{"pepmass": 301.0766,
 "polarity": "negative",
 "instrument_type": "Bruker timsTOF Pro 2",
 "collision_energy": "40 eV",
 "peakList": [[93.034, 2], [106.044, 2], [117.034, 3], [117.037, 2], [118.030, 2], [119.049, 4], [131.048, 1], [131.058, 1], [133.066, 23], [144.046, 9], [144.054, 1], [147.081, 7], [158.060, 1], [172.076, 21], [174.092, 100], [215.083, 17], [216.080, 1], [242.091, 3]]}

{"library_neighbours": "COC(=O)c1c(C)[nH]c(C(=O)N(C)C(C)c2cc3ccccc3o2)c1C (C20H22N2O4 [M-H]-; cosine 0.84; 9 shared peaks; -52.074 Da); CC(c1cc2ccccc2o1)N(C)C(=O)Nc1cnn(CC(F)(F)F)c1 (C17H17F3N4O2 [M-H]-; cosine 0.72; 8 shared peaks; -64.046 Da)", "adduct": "[M-H]-", "candidate_formulas": "C14H14N4O2S (+0.4 ppm), C10H17ClF2N2O4 (-2.0 ppm), C9H9F3N8O (-4.2 ppm), C11H13ClF2N6 (-6.5 ppm), C8H16F2N4O4S (-7.1 ppm); 52 CHNOPSFCl formulas within 10 ppm", "formula": "C14H14N4O2S", "fragments": "174.092 C11H12NO-; 172.076 C11H10NO-; 133.066 C9H9O-", "rdbe": "10", "groups": "urea, benzene ring, furan", "smiles": "CC(c1cc2ccccc2o1)N(C)C(=O)Nc1nncs1"}
